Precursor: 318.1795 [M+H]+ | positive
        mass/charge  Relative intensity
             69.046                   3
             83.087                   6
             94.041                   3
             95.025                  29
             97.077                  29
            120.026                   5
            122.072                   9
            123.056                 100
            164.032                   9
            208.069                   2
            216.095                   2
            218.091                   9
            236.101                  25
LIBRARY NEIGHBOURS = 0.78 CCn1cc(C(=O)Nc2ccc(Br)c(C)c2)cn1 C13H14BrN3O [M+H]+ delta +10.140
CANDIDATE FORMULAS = C15H22F3N3O (+2.3 ppm), C13H19N9O (+3.0 ppm), C17H23N3O3 (-5.4 ppm), C14H24FN3O4 (-9.0 ppm); 23 CHNOPSFCl formulas within 10 ppm
FORMULA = C15H22F3N3O
FRAGMENTS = 236.101 C9H13F3N3O+; 164.032 C6H5F3NO+; 123.056 C6H7N2O+; 97.077 C5H9N2+; 95.025 C4H3N2O+
GROUPS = amide; pyrazole; trifluoromethyl
SMILES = C1CCCC(N(CCC(F)(F)F)C(=O)c2cnn(CC)c2)C1
INSTRUMENT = Bruker timsTOF Pro 2
COLLISION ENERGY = 40 eV
CCS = 171.9
